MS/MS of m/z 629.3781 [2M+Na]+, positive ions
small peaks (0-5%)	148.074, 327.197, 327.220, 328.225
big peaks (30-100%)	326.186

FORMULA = C17H25N3O2
FRAGMENTS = 148.074 C7H11NNaO+
GROUPS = amide; secondary amine; pyridine; piperidine; pyrrolidine
SMILES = CC(C)Oc1cncc(C(=O)N2CCC3(CCCNC3)C2)c1
NAME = 2-[5-(propan-2-yloxy)pyridine-3-carbonyl]-2,7-diazaspiro[4.5]decane
INSTRUMENT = Bruker timsTOF Pro 2
COLLISION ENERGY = 20/40/60 eV combined
CCS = 263.5
